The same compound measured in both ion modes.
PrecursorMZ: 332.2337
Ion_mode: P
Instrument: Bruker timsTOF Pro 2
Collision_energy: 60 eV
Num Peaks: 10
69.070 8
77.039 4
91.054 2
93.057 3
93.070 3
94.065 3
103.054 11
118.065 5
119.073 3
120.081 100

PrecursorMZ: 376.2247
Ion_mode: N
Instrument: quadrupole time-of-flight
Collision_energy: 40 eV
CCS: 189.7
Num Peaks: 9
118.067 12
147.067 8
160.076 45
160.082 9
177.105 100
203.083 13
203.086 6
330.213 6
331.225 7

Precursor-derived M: 331.2264 from 332.2337 as [M+H]+; 331.2265 from 376.2247 as [M+HCOO]-.
1. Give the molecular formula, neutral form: C19H29N3O2
2. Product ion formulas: from the [M+H]+ precursor, 120.081 C8H10N+; 118.065 C8H8N+; 103.054 C8H7+; 77.039 C6H5+; 69.070 C5H9+
3. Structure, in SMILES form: CC1CC(C)CC(NC(=O)NCCc2ccc(NC(C)=O)cc2)C1
